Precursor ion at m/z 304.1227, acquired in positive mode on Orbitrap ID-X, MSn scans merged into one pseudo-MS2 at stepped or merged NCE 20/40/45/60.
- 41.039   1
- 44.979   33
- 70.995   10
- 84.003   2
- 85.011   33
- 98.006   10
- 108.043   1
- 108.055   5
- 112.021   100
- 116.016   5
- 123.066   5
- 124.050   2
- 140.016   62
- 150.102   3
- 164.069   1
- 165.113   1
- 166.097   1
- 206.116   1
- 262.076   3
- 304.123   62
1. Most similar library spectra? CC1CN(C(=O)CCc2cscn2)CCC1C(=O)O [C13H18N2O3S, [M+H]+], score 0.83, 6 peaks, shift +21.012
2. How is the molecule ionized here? [M+H]+
3. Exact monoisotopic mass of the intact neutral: 303.1154
4. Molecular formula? C14H17N5OS
5. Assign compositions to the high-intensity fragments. 123.066 C5H7N4+, 112.021 C5H6NS+, 98.006 C4H4NS+
6. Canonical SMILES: CC(C)c1nn(C)cc1-c1noc(CCc2cscn2)n1
